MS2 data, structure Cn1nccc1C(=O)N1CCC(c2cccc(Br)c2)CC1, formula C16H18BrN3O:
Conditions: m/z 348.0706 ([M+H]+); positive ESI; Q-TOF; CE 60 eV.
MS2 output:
mz <- c(129.0703, 168.9651, 128.0627, 109.0403, 116.0626, 127.0552, 144.0942, 90.0475, 143.0857, 115.0551, 89.0391, 102.0477)
intensity <- c(100, 63, 28, 22, 9, 8, 6, 5, 4, 3, 2, 2)
assignment <- c("C10H9+", "C7H6Br+", "C10H8+", "C5H5N2O+", "C9H8+", NA, "C11H12+", "C7H6+", "C11H11+", "C9H7+", "C7H5+", "C8H6+")
Ion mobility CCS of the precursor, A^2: 183.2
